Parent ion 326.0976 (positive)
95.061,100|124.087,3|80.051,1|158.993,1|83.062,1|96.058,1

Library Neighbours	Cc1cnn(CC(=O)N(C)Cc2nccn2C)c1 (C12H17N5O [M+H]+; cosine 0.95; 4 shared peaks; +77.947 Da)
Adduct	[M+H]+
Candidate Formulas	C14H16FN3O3S (+2.1 ppm), C13H18ClF2NO4 (+3.3 ppm), C10H20F4NO2PS (+4.5 ppm); 66 CHNOPSFCl formulas within 10 ppm
Formula	C14H16FN3O3S
Smiles	C(c1cnn(C)c1)N(C)C(=O)CS(=O)(=O)c1ccc(F)cc1
Instrument	Bruker timsTOF Pro 2
Collision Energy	40 eV
Ccs	172.4
